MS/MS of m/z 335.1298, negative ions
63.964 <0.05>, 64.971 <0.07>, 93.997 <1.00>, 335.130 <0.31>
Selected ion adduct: [M-H]-. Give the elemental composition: C14H20N6O2S. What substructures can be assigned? sulfonamide, pyrrolidine, pyrazole. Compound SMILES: CNS(=O)(=O)C1CCN(c2ccc(-n3nc(C)cc3C)nn2)C1. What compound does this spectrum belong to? 1-[6-(3,5-dimethyl-1H-pyrazol-1-yl)pyridazin-3-yl]-N-methylpyrrolidine-3-sulfonamide. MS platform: Bruker timsTOF Pro 2. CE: stepped 20/40/60 eV. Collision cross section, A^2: 189.4.
